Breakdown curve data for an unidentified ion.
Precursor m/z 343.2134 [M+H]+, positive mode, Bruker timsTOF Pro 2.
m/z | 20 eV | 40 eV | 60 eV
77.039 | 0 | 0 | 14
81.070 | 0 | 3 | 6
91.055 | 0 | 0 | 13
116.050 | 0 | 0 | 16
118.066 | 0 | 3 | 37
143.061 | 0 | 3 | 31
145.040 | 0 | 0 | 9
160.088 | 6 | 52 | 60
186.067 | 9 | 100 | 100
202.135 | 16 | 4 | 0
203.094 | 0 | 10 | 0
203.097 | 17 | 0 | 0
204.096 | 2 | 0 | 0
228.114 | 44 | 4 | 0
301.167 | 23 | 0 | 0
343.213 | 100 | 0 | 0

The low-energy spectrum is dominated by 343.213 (C19H27N4O2+), the high-energy spectrum by 186.067 (C10H8N3O+).
Fragments	301.167 C16H21N4O2+, 228.114 C13H14N3O+, 202.135 C12H16N3+, 186.067 C10H8N3O+, 160.088 C9H10N3+, 143.061 C9H7N2+, 77.039 C6H5+
Formula	C19H26N4O2
Smiles	CC(C)n1nc(-c2ccccc2)cc1NC(=O)NC1CCC(O)CC1
